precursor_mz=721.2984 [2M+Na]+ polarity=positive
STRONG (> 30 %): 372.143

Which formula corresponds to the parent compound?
C19H19N5O2
MS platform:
Bruker timsTOF Pro 2
Collision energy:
stepped 20/40/60 eV
Collision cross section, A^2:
262.1
